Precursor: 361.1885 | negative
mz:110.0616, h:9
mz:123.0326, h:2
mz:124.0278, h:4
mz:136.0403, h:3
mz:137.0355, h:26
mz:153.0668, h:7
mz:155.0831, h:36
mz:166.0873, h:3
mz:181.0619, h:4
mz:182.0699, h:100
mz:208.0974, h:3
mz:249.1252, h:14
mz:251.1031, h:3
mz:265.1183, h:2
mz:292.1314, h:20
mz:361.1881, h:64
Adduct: [M-H]-
Neutral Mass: 362.1954
Formula: C18H26N4O4
Fragments: 249.1252 C13H17N2O3-, 155.0831 C7H11N2O2-, 153.0668 C7H9N2O2-, 137.0355 C6H5N2O2-, 110.0616 C6H8NO-
Smiles: Cc1noc(C)c1CC(=O)NC(c1nc(C(C)C)no1)C1CCOCC1
Name: 2-(3,5-dimethyl-1,2-oxazol-4-yl)-N-[(oxan-4-yl)[3-(propan-2-yl)-1,2,4-oxadiazol-5-yl]methyl]acetamide
Instrument: Bruker timsTOF Pro 2
Collision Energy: stepped 20/40/60 eV
Ccs: 192.0
